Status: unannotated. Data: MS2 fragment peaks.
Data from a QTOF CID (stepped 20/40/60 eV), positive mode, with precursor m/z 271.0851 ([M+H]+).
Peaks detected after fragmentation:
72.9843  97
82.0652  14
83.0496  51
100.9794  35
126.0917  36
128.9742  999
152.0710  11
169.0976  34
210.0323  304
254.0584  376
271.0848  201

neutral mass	270.0771
fragments	254.0584 C12H13ClNO3+; 210.0323 C10H9ClNO2+; 169.0976 C8H13N2O2+; 128.9742 C5H2ClO2+; 126.0917 C7H12NO+; 100.9794 C4H2ClO+; 83.0496 C5H7O+; 72.9843 C3H2Cl+
neutral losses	H3N (ammonia) to 254.0584
formula	C12H15ClN2O3
name	2-[1-(5-chlorofuran-2-carbonyl)piperidin-4-yl]acetamide
smiles	c1(C(=O)N2CCC(CC(N)=O)CC2)ccc(Cl)o1
